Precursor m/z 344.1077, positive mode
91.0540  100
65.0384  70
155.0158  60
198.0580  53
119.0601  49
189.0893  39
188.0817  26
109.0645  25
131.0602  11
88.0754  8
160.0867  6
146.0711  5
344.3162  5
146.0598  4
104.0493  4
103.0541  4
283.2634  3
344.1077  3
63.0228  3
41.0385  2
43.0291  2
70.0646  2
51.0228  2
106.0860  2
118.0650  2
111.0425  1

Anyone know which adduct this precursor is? [M+H]+
Assigned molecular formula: C17H17N3O3S
Structure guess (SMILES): c1ccccc1-c1noc(CN(C)S(=O)(=O)c2ccc(C)cc2)n1
Which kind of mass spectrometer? Orbitrap ID-X, MSn scans merged into one pseudo-MS2
Which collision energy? merged NCE 20/30/40/60
